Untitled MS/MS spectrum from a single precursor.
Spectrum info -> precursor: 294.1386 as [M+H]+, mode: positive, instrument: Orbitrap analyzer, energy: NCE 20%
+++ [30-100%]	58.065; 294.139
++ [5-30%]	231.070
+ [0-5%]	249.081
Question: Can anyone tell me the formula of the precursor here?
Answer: C13H20N5OS+
Question: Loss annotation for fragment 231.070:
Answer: C2H9NO
Question: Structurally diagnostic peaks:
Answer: 58.065 = dimethyliminium
Question: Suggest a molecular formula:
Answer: C13H19N5OS
Question: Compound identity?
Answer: 3-[(dimethylamino)methyl]-1-{[1,3]thiazolo[5,4-d]pyrimidin-7-yl}piperidin-3-ol
Question: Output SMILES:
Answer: CN(C)CC1(O)CCCN(c2ncnc3scnc23)C1
